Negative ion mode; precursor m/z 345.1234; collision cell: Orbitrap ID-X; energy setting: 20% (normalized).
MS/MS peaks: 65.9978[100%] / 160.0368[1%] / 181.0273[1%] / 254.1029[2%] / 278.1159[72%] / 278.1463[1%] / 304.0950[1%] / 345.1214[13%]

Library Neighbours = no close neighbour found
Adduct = [M-H]-
Candidate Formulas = C16H19ClN6O (-0.6 ppm), C18H22ClF3O (-1.3 ppm), C12H28FN2O2PS2 (-2.0 ppm), C14H29ClFO2PS (+2.4 ppm), C15H23ClN2O5 (+3.3 ppm); 39 CHNOPSFCl formulas within 5 ppm
Formula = C16H19ClN6O
Smiles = CC1CCN(C(=O)CC#N)CC1N(C)c1nc(Cl)nc2[nH]ccc12
